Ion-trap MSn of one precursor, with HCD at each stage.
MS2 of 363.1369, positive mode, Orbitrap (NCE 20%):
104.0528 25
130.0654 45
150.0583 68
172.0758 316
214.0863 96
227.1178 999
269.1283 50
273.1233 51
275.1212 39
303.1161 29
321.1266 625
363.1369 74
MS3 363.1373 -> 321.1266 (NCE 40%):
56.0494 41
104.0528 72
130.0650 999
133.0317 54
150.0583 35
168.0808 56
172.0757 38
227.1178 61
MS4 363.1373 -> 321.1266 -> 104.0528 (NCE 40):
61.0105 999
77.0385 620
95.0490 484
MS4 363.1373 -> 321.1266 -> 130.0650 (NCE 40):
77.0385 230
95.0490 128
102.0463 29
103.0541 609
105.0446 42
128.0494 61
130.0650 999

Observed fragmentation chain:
C18H23N2O4S+ -(C2H2O)-> C16H21N2O3S+ -(C12H11NO3)-> C4H10NS+
C18H23N2O4S+ -(C2H2O)-> C16H21N2O3S+ -(C7H13NO3S)-> C9H8N+
Question: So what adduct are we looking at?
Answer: [M+H]+
Question: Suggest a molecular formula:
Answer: C18H22N2O4S
Question: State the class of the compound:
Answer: Organic acids and derivatives > Carboxylic acids and derivatives > Amino acids, peptides, and analogues
Question: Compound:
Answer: (2S)-2-[3-(3-acetylindol-1-yl)propanoylamino]-4-methylsulfanylbutanoic acid
Question: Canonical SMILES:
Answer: CSCCC(NC(=O)CCn1cc(C(C)=O)c2ccccc21)C(=O)O
